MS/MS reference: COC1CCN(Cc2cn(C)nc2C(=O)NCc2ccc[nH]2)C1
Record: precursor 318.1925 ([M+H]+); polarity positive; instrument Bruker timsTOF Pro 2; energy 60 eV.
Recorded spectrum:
80.0502 17 C5H6N+
83.0611 6 C4H7N2+
93.0452 5 C5H5N2+
95.0610 27 C5H7N2+
110.0717 37 C5H8N3+
123.0558 7 C6H7N2O+
138.0667 100 C6H8N3O+
173.0590 6
